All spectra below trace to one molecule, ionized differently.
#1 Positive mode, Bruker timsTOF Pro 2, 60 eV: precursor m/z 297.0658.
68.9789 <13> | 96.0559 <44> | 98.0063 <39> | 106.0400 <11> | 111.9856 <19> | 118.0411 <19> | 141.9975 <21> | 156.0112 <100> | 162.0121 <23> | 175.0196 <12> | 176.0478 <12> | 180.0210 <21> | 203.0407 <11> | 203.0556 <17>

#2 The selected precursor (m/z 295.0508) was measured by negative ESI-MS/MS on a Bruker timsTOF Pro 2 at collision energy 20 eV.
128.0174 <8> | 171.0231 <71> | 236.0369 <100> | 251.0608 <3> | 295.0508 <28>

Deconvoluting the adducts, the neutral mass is 296.0585 from 297.0658 as [M+H]+, 296.0581 from 295.0508 as [M-H]-.
- Formula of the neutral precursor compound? C11H12N4O4S
- What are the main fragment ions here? from the [M+H]+ precursor, 156.0112 C6H6NO2S+; 141.9975 C5H4NO2S+; 118.0411 C6H4N3+; 98.0063 C4H4NS+; 96.0559 C4H6N3+
- Assigned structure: COCc1nc(C(=O)Nc2ccn(CC(=O)O)n2)cs1
